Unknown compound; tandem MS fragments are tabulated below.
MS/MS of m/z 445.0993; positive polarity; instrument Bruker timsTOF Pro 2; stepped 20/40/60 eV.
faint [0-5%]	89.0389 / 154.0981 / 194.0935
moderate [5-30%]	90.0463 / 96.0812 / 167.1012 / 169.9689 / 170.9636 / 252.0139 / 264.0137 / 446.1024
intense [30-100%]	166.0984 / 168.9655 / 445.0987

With [M+H]+ as the ion type, we get M = 445.0993 - 1.0073 = 444.0920.
Allowing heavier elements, C19H21BrN6O2 fits at +2.4 ppm (RDBE 12).
Key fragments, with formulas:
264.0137 C11H11BrN3+, loss of C8H11N3O2
252.0139 C10H11BrN3+, loss of C9H11N3O2
194.0935 C9H12N3O2+, loss of C10H10BrN3
168.9655 C7H6Br+, loss of C12H16N6O2
166.0984 C8H12N3O+, loss of C11H10BrN3O
154.0981 C7H12N3O+, loss of C12H10BrN3O
90.0463 C7H6+, loss of C12H16BrN6O2
89.0389 C7H5+, loss of C12H17BrN6O2
The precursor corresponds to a C19H21BrN6O2 species with structure O=C(Cn1nc2n(c1=O)CCCCC2)Nc1ccnn1Cc1cccc(Br)c1.
